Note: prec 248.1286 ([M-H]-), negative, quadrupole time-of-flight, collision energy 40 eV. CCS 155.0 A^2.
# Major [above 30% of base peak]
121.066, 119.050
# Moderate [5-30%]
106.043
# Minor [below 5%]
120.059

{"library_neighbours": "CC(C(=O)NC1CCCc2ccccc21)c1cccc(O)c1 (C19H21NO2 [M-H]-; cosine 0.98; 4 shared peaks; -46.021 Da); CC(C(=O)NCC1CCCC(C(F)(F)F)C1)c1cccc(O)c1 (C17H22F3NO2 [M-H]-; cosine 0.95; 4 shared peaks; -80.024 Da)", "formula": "C14H19NO3", "groups": "amide; phenol; alcohol; benzene ring", "smiles": "c1c(O)cccc1C(C)C(=O)NC1CCC(O)C1"}
